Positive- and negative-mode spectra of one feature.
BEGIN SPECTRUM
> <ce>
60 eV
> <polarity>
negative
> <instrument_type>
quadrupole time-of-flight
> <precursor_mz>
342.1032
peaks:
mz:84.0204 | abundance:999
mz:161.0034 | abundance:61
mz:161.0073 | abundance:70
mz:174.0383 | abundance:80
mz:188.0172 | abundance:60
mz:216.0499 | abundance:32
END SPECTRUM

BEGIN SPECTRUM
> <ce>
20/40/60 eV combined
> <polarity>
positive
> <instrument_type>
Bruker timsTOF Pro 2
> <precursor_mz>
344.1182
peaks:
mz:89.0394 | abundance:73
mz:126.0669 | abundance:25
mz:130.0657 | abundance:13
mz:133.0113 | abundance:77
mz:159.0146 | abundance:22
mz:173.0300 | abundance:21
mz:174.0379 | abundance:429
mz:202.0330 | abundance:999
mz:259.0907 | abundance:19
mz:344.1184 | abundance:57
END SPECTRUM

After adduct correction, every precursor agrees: 343.1105 from 342.1032 as [M-H]-, 343.1109 from 344.1182 as [M+H]+.
1. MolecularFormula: C16H17N5O2S
2. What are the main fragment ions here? from the [M+H]+ precursor, 202.0330 C11H8NOS+, 174.0379 C10H8NS+, 89.0394 C7H5+
3. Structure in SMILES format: Cc1nc(-c2ccc(C(=O)NCCCn3cn[nH]c3=O)cc2)cs1
